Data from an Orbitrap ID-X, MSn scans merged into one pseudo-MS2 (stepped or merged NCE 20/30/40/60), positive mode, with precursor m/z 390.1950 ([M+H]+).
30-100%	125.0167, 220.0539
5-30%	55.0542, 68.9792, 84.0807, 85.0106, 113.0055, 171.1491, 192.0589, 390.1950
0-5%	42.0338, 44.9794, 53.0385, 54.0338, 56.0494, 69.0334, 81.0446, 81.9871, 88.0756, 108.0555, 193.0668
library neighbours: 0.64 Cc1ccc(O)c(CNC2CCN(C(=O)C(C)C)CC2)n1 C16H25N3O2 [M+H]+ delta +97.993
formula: C19H27N5O2S
fragments: 220.0539 C10H10N3OS+; 192.0589 C9H10N3S+; 171.1491 C9H19N2O+; 125.0167 C5H5N2S+; 84.0807 C5H10N+; 81.9871 C4H2S+; 69.0334 C4H5O+; 55.0542 C4H7+
smiles: Cc1nc(-c2ccn(C)n2)sc1CC(=O)N1CCC(N2CCOCC2)CC1
